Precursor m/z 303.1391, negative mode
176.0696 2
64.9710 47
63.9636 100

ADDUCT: [M-H]-
FORMULA: C13H24N2O4S
PRECURSOR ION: C13H23N2O4S-
FRAGMENTS: 64.9710 HO2S-, 63.9636 O2S-
SMILES: CN(C1CCCCC1)S(=O)(=O)N(CC(=O)O)CC1CC1
INSTRUMENT: Bruker timsTOF Pro 2
COLLISION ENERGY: 60 eV
CCS: 170.6
